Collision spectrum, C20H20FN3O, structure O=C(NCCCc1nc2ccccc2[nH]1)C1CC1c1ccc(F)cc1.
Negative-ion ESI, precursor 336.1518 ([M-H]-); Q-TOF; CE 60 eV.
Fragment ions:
117.0441: 4 [C7H5N2-]
130.0546: 68
157.0770: 100 [C10H9N2-]
174.1023: 24 [C10H12N3-]
CCS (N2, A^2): 196.9
